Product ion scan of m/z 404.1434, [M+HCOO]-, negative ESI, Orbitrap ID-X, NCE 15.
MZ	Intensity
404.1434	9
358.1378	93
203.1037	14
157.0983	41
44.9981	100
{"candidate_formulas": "C14H25N5O2S2 (+0.6 ppm), C11H21ClF3N7O (+1.0 ppm), C16H20F3N3O3 (-1.3 ppm), C10H21F3N7O2P (+1.5 ppm), C17H24F2NO3P (-2.8 ppm); 37 CHNOPSFCl formulas within 5 ppm", "formula": "C16H20F3N3O3", "fragments": "358.1378 C16H19F3N3O3-, 157.0983 C7H13N2O2-", "neutral_losses": "CH2O2 (formic acid from the adduct) to 358.1378", "smiles": "CNC(=O)CC1CN(C(=O)NCc2cccc(C(F)(F)F)c2)CC1O"}
